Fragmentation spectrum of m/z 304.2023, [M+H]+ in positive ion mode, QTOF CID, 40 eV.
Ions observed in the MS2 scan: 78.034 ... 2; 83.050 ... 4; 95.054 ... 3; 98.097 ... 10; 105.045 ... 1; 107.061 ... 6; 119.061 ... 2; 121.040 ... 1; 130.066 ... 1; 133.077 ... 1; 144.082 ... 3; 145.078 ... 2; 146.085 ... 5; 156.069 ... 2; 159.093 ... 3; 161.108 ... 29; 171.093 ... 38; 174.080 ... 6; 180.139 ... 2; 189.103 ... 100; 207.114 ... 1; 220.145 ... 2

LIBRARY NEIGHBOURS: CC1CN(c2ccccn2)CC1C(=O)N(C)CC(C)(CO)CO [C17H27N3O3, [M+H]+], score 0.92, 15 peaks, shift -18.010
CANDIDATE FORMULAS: C17H25N3O2 (+1.1 ppm), C15H24F3N3 (+9.2 ppm), C14H29N3O2S (-10.0 ppm), C13H21N9 (+10.0 ppm); 11 CHNOPSFCl formulas within 10 ppm
FORMULA: C17H25N3O2
FRAGMENTS: 189.103 C11H13N2O+; 171.093 C11H11N2+; 161.108 C10H13N2+
SMILES: CC1CN(c2ccccn2)CC1C(=O)N(C)CC1(CO)CC1
